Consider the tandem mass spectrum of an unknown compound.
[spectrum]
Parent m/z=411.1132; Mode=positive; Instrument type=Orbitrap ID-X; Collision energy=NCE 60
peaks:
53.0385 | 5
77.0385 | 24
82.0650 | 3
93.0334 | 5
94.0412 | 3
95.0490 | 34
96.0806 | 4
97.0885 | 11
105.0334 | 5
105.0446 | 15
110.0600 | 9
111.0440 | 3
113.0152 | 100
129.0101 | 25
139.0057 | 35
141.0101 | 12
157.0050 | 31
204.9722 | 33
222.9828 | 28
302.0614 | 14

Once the [M+H]+ adduct is accounted for, M = 411.1132 - 1.0073 = 410.1059 Da.
A 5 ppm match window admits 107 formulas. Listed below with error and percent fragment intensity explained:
C14H24Cl2N6O2S +0.2 ppm, 93%
C13H24ClN6O3PS +0.6 ppm, 93%
C11H19ClN8O7 -1.5 ppm, 85%
C18H23N2O5PS -1.5 ppm, 100%
C19H23ClN2O4S -1.9 ppm, 100%
Peak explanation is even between C19H23ClN2O4S and C18H23N2O5PS. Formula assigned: C19H23ClN2O4S (-1.9 ppm, RDBE 9).
Diagnostic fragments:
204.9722 C7H6ClO3S+, loss of C12H18N2O
129.0101 C6H6ClO+, loss of C13H18N2O3S
113.0152 C6H6Cl+, loss of C13H18N2O4S
95.0490 C6H7O+, loss of C13H17ClN2O3S
77.0385 C6H5+, loss of C13H19ClN2O4S; phenyl
Observed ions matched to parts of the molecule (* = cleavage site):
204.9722 *S(=O)(=O)c1cc(Cl)ccc1OC
129.0101 *Oc1ccc(Cl)cc1*
113.0152 *c1ccc(Cl)cc1*
Conclusion: 4-{[1-(5-chloro-2-methoxybenzenesulfonyl)piperidin-4-yl]methoxy}-3-methylpyridine, C19H23ClN2O4S, Clc1ccc(OC)c(S(=O)(=O)N2CCC(COc3ccncc3C)CC2)c1.
